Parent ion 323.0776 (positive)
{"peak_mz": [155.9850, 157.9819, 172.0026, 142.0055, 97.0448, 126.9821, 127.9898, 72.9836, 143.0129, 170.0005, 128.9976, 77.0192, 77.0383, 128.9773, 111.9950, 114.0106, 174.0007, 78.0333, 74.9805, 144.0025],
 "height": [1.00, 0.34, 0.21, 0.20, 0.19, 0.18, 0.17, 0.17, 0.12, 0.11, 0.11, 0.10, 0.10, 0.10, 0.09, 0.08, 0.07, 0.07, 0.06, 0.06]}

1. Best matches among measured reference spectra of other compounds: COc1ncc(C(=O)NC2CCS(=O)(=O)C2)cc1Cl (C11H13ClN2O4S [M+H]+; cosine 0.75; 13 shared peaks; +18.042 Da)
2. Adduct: [M+H]+
3. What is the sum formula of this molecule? C13H14ClF3N2O2
4. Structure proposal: COc1ncc(C(=O)NC(C)(C2CC2)C(F)(F)F)cc1Cl
5. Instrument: Bruker timsTOF Pro 2
6. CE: 60 eV
7. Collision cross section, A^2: 172.6
